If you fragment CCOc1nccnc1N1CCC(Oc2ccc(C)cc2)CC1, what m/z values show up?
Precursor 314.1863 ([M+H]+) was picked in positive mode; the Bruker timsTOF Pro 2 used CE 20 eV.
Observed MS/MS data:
W up to 5%: 124.051 / 286.156
M 5 to 30%: 178.098
S over 30%: 152.082 / 206.129 / 314.187
CCS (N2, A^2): 179.8
